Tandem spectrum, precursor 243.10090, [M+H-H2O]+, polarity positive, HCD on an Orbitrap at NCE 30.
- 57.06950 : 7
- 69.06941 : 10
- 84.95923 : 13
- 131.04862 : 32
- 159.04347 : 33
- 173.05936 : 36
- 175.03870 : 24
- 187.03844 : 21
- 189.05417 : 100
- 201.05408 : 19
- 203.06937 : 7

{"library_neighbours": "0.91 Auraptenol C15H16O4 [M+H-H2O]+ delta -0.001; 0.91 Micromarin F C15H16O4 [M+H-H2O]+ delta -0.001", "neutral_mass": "260.1049", "formula": "C15H16O4", "diagnostic_ions": "57.06950 = butyl cation", "class": "Phenylpropanoids and polyketides / Coumarins and derivatives", "np_class": "Shikimates and Phenylpropanoids; Coumarins; Simple coumarins", "groups": "methoxy, benzene ring, epoxide", "name": "Meranzin", "smiles": "c1cc2ccc(=O)oc2c(CC2OC2(C)C)c1OC", "reported_from": "Murraya gleniei, Murraya paniculata, Murraya exotica and others"}
